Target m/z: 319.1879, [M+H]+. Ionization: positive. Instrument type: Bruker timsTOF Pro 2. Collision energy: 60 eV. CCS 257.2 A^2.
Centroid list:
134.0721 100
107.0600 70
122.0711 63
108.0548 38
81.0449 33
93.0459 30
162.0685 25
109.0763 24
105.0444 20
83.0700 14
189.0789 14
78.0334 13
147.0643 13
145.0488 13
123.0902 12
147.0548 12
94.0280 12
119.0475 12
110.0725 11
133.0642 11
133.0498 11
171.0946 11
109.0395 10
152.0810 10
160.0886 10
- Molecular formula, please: C15H22N6O2
- What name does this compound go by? 2,5,5-trimethyl-4-[5-methyl-1-(1-methyl-1H-pyrazol-3-yl)-1H-1,2,3-triazole-4-carbonyl]morpholine
- Which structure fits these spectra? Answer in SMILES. Cc1c(C(=O)N2CC(C)OCC2(C)C)nnn1-c1ccn(C)n1
